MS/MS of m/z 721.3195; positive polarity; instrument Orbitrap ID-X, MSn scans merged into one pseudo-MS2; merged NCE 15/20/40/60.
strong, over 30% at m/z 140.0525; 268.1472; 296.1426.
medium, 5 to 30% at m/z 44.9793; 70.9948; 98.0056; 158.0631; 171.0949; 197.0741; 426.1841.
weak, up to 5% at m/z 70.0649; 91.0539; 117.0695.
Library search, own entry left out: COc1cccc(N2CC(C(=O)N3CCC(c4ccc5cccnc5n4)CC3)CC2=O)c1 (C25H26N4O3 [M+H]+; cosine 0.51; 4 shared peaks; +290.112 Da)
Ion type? [M+H]+
Top-ranked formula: C37H48N6O5S2
Rings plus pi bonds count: 17
Compound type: Amino acids, peptides, and analogues
Can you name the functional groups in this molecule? amide, alcohol, urea, carbamate, benzene ring, thiazole
Canonical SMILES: CC(C)C(NC(=O)N(C)Cc1csc(C(C)C)n1)C(=O)NC(Cc1ccccc1)CC(O)C(Cc1ccccc1)NC(=O)OCc1cncs1
Library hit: ritonavir
